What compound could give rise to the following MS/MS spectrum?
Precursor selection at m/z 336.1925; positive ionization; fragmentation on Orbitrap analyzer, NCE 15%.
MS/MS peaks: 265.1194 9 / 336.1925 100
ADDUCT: [M+H]+
NEUTRAL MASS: 335.1858
FRAGMENTS: 265.1194 C14H13N6+
FORMULA: C18H21N7
RDBE: 12
GROUPS: tertiary amine; aniline nitrogen; benzene ring; piperazine; pyrimidine
SMILES: CCN1CCN(c2nc(Nc3ccccc3)c3nccnc3n2)CC1
